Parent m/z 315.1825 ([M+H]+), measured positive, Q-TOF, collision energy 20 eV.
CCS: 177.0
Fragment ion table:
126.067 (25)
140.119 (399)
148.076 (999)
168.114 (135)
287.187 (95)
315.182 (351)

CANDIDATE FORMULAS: C17H22N4O2 (+3.0 ppm), C9H26N6O4S (+5.1 ppm), C14H23F5N2 (-9.3 ppm); 28 CHNOPSFCl formulas within 10 ppm
FORMULA: C17H22N4O2
SMILES: n1(C(C)C)nc(NC(=O)C2NCCOc3ccccc32)cc1C
